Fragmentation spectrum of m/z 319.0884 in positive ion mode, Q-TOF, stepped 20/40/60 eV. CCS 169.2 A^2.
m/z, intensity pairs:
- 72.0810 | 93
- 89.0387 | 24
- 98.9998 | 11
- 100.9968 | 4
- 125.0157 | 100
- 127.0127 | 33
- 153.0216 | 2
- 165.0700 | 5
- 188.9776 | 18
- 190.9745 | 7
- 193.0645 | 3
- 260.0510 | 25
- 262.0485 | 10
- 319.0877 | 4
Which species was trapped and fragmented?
[M+H]+
State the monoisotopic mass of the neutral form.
318.0805
The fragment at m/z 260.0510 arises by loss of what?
C2H5NO
Is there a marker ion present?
125.0157 = chlorobenzyl
What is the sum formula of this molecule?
C13H19ClN2O3S
Which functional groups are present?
amide; sulfonamide; benzene ring; aryl chloride
2D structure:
CCCN(CC(=O)NC)S(=O)(=O)c1ccc(Cl)cc1C
